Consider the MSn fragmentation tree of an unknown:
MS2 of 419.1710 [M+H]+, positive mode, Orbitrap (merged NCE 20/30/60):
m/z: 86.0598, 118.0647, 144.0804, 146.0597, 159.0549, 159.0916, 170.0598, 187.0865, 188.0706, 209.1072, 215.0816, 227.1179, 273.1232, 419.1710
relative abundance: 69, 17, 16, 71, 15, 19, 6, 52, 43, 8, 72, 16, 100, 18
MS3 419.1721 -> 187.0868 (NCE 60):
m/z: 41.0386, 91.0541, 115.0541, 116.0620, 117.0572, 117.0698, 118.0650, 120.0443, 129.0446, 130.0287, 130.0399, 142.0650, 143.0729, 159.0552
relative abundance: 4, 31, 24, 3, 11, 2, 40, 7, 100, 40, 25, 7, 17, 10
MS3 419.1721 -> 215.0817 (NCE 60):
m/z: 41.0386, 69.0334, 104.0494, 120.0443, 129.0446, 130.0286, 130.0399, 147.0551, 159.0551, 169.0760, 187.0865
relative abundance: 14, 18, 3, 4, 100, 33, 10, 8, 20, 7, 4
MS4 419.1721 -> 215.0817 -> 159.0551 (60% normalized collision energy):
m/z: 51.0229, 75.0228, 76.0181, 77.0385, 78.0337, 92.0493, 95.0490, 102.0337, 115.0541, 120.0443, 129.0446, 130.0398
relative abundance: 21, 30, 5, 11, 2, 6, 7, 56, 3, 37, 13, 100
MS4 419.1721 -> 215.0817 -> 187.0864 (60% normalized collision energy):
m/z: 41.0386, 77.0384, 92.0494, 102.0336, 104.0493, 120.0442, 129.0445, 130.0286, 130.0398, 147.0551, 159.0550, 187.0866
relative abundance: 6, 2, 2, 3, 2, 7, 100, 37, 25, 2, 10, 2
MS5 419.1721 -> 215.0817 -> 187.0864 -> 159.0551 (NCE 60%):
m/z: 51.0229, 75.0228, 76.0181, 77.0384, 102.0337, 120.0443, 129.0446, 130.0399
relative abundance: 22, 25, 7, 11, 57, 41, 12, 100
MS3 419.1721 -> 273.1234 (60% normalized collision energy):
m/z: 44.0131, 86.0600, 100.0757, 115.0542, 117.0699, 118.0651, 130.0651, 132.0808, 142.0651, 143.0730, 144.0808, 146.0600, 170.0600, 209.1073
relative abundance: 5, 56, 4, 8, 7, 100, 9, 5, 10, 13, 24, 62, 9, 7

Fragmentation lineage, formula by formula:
C23H23N4O4+ -(C12H12N2O3)-> C11H11N2O+
C23H23N4O4+ -(C11H12N2O2)-> C12H11N2O2+ -(C3H4O)-> C9H7N2O+
C23H23N4O4+ -(C11H12N2O2)-> C12H11N2O2+ -(CO)-> C11H11N2O+ -(C2H4)-> C9H7N2O+
C23H23N4O4+ -(C8H6N2O)-> C15H17N2O3+
Q: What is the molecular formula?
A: C23H22N4O4
Q: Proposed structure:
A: c12ccccc1c(CC(NC(=O)CCCn1cnc3ccccc3c1=O)C(=O)O)c[nH]2
